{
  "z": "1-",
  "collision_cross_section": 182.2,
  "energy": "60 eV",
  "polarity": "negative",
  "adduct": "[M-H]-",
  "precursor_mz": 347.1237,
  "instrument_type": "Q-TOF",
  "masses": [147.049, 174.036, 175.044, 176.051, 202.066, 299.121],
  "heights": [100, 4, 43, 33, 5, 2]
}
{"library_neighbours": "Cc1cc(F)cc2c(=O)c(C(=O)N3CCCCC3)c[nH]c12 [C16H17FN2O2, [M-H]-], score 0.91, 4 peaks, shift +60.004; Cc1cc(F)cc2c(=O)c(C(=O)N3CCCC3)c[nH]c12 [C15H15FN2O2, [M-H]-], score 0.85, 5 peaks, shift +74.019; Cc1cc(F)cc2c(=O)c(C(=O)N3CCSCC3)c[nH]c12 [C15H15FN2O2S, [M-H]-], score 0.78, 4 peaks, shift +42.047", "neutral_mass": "348.1308", "formula": "C18H21FN2O2S", "fragments": "176.051 C10H7FNO-, 175.044 C10H6FNO-, 174.036 C10H5FNO-", "smiles": "c1c(F)cc(C)c2[nH]cc(C(=O)N(C)C3CCCC3SC)c(=O)c12"}
